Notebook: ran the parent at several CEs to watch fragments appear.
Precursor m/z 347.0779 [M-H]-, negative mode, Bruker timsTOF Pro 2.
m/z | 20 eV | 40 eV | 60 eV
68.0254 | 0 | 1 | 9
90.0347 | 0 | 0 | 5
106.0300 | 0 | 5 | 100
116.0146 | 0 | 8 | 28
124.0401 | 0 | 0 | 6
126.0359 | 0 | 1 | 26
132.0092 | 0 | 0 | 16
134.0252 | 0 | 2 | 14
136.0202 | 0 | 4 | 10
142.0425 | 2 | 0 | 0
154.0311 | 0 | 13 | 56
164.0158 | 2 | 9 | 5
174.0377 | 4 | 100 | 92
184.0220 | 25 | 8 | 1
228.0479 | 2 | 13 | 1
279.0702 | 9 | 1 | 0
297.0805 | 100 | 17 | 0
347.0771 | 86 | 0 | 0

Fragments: 297.0805 C12H11F2N4O3-, 228.0479 C10H8F2NO3-, 184.0220 C8H4F2NO2-, 174.0377 C7H6F2NO2-, 154.0311 C7H5FNO2-
Formula: C13H12F4N4O3
Name: N-[2,4-bis(difluoromethoxy)phenyl]-2-(1H-1,2,4-triazol-1-yl)propanamide
Smiles: CC(C(=O)Nc1ccc(OC(F)F)cc1OC(F)F)n1cncn1
